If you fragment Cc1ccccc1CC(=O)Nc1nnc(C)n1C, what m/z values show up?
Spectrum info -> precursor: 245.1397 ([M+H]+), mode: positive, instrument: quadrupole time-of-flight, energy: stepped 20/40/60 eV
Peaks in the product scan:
245.1403:180[C13H17N4O+] 113.0826:999[C4H9N4+] 105.0701:260[C8H9+] 103.0545:34[C8H7+] 79.0543:43[C6H7+] 77.0387:66[C6H5+]
CCS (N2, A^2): 153.3
